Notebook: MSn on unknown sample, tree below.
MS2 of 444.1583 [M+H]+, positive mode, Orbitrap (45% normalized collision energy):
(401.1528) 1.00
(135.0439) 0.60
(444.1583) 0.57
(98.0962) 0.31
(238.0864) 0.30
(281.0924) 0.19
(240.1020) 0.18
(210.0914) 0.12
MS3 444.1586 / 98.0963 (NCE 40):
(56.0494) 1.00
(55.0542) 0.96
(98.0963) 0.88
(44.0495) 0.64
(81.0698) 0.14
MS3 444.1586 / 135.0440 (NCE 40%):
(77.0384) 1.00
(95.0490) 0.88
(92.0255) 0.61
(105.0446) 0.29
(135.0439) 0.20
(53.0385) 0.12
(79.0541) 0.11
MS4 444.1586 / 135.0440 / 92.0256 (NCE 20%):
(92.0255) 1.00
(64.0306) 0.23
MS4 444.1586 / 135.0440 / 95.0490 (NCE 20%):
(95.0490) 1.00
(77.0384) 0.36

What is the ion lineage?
C22H26N3O5S+, minus C16H14N2O5S gives C6H12N+
formula	C22H25N3O5S
name	1-{2-METHOXY-5-[5-(2-METHOXYPHENYL)-1,3,4-OXADIAZOL-2-YL]BENZENESULFONYL}AZEPANE
smiles	c1(OC)ccc(-c2nnc(-c3ccccc3OC)o2)cc1S(=O)(=O)N1CCCCCC1
